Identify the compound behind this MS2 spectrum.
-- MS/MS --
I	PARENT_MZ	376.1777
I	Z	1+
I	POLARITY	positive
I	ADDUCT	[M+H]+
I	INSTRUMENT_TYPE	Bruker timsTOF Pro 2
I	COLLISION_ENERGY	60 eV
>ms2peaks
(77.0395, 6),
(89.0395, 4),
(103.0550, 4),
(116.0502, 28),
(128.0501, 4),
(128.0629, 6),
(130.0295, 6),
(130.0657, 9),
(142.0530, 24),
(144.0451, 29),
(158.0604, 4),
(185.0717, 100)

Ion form [M+H]+; neutral M computed as 376.1777 - 1.0073 = 375.1704.
Accurate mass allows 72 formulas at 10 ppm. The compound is C21H21N5O2 (+2.4 ppm, 14 rings plus double bonds).
Fragments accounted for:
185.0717 C11H9N2O+, loss of C10H13N3O
144.0451 C9H6NO+, loss of C12H16N4O
142.0530 C9H6N2+, loss of C12H16N3O2
130.0295 C8H4NO+, loss of C13H18N4O
77.0395 C6H5+, loss of C15H17N5O2; phenyl
Which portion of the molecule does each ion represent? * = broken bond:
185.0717 *C(=O)c1cn(C)nc1-c1ccccc1
142.0530 *c1cn(*)nc1-c1ccccc1
77.0395 *c1ccccc1
The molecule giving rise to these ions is Cn1cc(C(=O)N2CCN(C(=O)c3ccccn3)CC2)c(-c2ccccc2)n1 (C21H21N5O2).
